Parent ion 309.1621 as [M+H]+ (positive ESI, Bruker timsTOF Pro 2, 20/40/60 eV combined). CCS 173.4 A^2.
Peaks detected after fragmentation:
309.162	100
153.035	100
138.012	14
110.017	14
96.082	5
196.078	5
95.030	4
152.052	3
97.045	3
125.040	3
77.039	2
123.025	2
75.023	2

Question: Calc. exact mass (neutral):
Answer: 308.1536
Question: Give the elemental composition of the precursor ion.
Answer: C16H22FN2O3+
Question: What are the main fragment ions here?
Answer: 196.078 C10H11FNO2+, 153.035 C8H6FO2+, 152.052 C8H7FNO+, 138.012 C7H3FO2+, 110.017 C6H3FO+, 96.082 C6H10N+, 95.030 C6H4F+
Question: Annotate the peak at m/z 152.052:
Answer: C8H7FNO+
Question: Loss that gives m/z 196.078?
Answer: C6H11NO
Question: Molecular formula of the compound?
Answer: C16H21FN2O3
Question: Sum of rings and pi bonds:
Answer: 7
Question: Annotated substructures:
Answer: amide, methoxy, tertiary amine, benzene ring, piperidine, morpholine, aryl fluoride
Question: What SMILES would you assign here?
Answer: COc1cccc(F)c1C(=O)N1CCOC2CCN(C)CC21
